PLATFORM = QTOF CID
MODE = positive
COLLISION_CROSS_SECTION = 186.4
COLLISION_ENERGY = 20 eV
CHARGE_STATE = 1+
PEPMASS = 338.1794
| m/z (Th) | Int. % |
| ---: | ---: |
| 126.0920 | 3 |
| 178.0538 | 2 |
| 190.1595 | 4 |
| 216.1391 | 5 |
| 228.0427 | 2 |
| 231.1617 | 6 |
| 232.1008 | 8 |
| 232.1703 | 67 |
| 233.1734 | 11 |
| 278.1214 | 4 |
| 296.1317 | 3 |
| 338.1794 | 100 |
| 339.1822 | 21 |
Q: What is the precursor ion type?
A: [M+H]+
Q: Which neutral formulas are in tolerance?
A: C18H25ClFN3 (+0.1 ppm), C18H27NO3S (+2.8 ppm), C11H21F6N5 (+6.0 ppm); 28 CHNOPSFCl formulas within 10 ppm
Q: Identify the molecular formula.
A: C18H27NO3S
Q: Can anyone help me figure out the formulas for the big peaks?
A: 278.1214 C15H20NO2S+; 232.1703 C15H22NO+; 232.1008 C10H18NO3S+; 231.1617 C15H21NO+; 216.1391 C14H18NO+; 190.1595 C13H20N+
Q: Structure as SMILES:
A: Cc1ccc(C)c(C2CCN(C(=O)CS(=O)(=O)C(C)C)CC2)c1
